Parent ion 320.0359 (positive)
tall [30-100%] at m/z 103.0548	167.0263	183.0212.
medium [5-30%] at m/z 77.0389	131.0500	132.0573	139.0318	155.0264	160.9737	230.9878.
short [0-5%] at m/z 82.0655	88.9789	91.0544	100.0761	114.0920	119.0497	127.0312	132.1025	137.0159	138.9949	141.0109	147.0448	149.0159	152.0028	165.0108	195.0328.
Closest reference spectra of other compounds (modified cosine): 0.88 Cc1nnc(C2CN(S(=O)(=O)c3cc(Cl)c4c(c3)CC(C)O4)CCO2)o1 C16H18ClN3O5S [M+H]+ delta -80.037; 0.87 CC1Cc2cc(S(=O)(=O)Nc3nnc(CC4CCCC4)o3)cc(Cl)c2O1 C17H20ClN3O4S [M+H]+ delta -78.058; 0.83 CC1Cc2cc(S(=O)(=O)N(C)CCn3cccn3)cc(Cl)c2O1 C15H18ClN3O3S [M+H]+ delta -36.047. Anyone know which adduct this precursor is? [M+H]+. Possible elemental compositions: C12H14ClNO5S (+1.6 ppm), C15H11Cl2N3O (+2.2 ppm), C8H7F2N7O3S (-4.0 ppm), C9H13Cl2F2N3O3 (-5.0 ppm), C15H10FNO4S (-8.9 ppm); 82 CHNOPSFCl formulas within 10 ppm. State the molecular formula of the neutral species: C12H14ClNO5S. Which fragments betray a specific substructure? 77.0389 = phenyl. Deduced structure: CC1Cc2cc(S(=O)(=O)N(C)CC(=O)O)cc(Cl)c2O1. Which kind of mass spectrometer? Bruker timsTOF Pro 2. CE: 40 eV. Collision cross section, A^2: 168.2.
